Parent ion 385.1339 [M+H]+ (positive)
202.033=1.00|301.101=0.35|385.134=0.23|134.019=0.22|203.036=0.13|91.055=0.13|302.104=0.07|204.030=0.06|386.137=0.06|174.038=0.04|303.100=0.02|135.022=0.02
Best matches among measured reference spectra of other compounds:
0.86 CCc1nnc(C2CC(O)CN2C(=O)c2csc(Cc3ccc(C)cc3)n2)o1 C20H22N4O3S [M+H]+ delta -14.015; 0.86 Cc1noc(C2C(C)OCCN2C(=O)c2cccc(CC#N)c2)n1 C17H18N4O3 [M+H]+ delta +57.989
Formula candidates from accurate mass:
C12H25F4N2O3PS (+1.7 ppm), C24H17FN2O2 (-2.0 ppm), C19H20N4O3S (+2.6 ppm), C18H25Cl2F3O (+8.2 ppm); 132 CHNOPSFCl formulas within 10 ppm
Anyone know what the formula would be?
C19H20N4O3S
Marker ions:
91.055 = benzyl/tropylium
In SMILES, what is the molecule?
COC1CC(c2nnc(C)o2)N(C(=O)c2csc(Cc3ccccc3)n2)C1
Instrument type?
Bruker timsTOF Pro 2
Collision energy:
stepped 20/40/60 eV
CCS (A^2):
188.1
